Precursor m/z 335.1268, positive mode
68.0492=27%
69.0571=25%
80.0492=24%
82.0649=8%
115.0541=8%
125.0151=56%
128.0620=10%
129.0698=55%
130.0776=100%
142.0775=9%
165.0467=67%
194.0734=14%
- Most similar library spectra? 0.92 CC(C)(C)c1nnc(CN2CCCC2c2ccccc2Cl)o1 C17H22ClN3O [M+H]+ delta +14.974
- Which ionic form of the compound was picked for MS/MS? [M+H]+
- Formulas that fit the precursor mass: C15H19N4O3P (+0.1 ppm), C12H24ClFO7 (+0.2 ppm), C16H19ClN4O2 (-0.4 ppm), C9H19ClN10S (-2.4 ppm); 37 CHNOPSFCl formulas within 5 ppm
- Molecular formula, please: C16H19ClN4O2
- Top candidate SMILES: O=C(O)Cn1cc(CCN2CCCC2c2cccc(Cl)c2)nn1
- Instrument: Orbitrap ID-X
- Collision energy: 60% (normalized)
